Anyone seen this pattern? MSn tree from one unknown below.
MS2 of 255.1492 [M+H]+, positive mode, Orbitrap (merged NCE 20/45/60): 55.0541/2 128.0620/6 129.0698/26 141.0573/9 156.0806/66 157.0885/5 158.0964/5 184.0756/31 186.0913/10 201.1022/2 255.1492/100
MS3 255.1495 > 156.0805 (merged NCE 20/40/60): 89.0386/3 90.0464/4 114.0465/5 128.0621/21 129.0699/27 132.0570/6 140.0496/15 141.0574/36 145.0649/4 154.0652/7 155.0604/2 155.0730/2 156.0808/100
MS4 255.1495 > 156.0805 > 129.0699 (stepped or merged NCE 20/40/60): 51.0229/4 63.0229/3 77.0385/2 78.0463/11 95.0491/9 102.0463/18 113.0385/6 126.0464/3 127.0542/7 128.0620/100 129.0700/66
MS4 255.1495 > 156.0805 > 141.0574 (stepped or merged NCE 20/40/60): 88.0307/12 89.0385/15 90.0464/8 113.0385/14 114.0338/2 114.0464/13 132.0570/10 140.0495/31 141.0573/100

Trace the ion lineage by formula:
C16H19N2O+ -(C5H9NO)-> C11H10N+ -(CHN)-> C10H9+
C16H19N2O+ -(C5H9NO)-> C11H10N+ -(CH3)-> C10H7N+
FORMULA	C16H18N2O
SMILES	Cc1ccc2nc(C)c(C(=O)NCC3CC3)cc2c1
